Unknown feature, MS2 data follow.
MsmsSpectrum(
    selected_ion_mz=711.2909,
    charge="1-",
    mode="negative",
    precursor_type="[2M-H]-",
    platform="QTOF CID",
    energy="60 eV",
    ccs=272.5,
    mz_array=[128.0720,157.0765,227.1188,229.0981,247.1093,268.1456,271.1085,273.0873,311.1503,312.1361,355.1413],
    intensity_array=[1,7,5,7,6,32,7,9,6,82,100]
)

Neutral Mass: 356.1485
Precursor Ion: C36H39N8O8-
Fragments: 355.1413 C18H19N4O4-, 273.0873 C14H13N2O4-, 247.1093 C13H15N2O3-, 229.0981 C13H13N2O2-, 157.0765 C10H9N2-
Formula: C18H20N4O4
Rdbe: 11
Groups: carboxylic acid; amide; benzene ring; piperidine; pyrazole
Name: 1-[4-(5-methyl-1H-pyrazole-3-amido)benzoyl]piperidine-4-carboxylic acid
Smiles: Cc1cc(C(=O)Nc2ccc(C(=O)N3CCC(C(=O)O)CC3)cc2)n[nH]1
